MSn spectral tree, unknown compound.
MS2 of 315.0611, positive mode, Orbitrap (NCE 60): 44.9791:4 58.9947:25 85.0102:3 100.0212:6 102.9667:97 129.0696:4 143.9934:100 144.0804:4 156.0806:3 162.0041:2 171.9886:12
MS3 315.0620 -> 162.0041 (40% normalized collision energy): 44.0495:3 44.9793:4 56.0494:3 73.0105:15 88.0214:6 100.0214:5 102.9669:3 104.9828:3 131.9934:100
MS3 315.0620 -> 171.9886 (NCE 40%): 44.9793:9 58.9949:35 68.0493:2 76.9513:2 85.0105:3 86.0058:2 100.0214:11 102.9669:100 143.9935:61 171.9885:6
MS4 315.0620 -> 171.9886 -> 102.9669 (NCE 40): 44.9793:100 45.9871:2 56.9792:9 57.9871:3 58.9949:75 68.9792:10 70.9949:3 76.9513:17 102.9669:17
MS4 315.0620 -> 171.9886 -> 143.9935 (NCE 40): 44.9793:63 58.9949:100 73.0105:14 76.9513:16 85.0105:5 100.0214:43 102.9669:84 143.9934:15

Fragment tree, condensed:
C16H15N2OS2+ -(C10H9N)-> C6H6NOS2+ -(CO)-> C5H6NS2+
Question: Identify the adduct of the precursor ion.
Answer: [M+H]+
Question: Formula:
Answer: C16H14N2OS2
Question: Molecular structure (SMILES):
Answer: Cc1csc(SCC(=O)Nc2ccc3ccccc3c2)n1
